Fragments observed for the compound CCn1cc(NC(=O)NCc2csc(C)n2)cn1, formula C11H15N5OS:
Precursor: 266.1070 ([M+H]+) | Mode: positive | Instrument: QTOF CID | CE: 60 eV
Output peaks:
Masse 70.996 Int. 80, Masse 84.056 Int. 3 [C3H6N3+], Masse 95.061 Int. 2 [C5H7N2+], Masse 110.035 Int. 6 [C4H4N3O+], Masse 110.072 Int. 8 [C5H8N3+], Masse 112.022 Int. 100 [C5H6NS+]
